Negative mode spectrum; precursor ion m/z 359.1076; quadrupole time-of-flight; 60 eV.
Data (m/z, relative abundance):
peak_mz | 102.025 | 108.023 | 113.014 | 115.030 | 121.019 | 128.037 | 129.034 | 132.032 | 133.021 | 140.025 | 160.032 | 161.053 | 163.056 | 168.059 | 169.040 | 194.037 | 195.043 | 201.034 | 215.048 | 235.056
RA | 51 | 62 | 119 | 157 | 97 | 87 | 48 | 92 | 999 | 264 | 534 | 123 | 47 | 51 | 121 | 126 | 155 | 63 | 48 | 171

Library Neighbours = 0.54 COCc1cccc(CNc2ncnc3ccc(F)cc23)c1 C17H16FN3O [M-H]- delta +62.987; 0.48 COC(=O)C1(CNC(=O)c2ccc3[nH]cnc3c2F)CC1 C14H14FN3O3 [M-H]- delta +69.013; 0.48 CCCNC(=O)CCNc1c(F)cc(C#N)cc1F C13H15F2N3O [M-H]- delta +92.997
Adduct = [M-H]-
Candidate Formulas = C16H14F2N6O2 (+0.7 ppm), C11H15ClF2N10 (+3.1 ppm), C14H20N2O9 (-5.6 ppm), C11H12F4N10 (-9.4 ppm), C14H21F4O4P (+9.8 ppm); 108 CHNOPSFCl formulas within 10 ppm
Formula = C16H14F2N6O2
Fragments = 169.040 C10H5N2O-, 160.032 C8H3FN3-, 140.025 C8H2N3-
Rdbe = 12
Smiles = c1(C(F)F)ccc(-c2noc(C3CC(=O)N(c4cnn(C)c4)C3)n2)cn1
